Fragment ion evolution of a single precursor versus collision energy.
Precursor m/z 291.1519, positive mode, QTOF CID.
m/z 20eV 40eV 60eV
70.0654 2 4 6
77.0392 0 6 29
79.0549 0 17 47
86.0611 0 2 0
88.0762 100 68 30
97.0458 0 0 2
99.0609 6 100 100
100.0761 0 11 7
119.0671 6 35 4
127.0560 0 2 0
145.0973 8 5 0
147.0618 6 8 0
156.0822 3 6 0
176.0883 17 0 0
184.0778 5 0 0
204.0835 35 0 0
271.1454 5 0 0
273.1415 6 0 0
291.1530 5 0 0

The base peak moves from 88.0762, C4H10NO+, at the lowest energy to 99.0609, C6H8F+, at the highest.
adduct: [M+H]+
formula: C13H20F2N2O3
smiles: O=C(NCC(=O)N1CCOCC1)C1CCC(F)(F)CC1
